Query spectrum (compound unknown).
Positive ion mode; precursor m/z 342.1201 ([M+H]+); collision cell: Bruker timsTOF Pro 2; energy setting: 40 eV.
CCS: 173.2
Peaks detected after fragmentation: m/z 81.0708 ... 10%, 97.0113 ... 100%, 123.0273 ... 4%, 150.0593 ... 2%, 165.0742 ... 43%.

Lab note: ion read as [M+H]+, so M = 342.1201 - 1.0073 = 341.1128 Da.
Considering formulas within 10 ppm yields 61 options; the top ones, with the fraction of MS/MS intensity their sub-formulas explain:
C13H16FN5O5 -2.1 ppm, 100%
C16H23NO3S2 +2.6 ppm, 100%
C14H20N3O5P -3.6 ppm, 100%
C14H20FN5S2 -4.7 ppm, 100%
Peak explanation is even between C16H23NO3S2 and C13H16FN5O5. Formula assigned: C16H23NO3S2 (+2.6 ppm, RDBE 6).
Assign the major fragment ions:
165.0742 C10H13S+, loss of C6H11NO3S
123.0273 C7H7S+, loss of C9H17NO3S
97.0113 C5H5S+, loss of C11H19NO3S
81.0708 C6H9+, loss of C10H15NO3S2
Matched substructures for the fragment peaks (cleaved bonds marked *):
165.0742 *C1(c2cccs2)CCCCC1
81.0708 *C1(*)CCCCC1
What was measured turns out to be CS(=O)(=O)C1CCN(C(=O)C2(c3cccs3)CCCCC2)C1, i.e. C16H23NO3S2.
Other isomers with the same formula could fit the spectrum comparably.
